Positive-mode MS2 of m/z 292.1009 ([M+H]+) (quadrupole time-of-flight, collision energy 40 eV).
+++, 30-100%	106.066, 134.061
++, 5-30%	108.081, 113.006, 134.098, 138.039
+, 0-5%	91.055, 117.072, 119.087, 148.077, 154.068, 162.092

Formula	C15H17NO3S
Smiles	Cc1ccccc1NC(=O)C(C)S(=O)c1ccoc1C
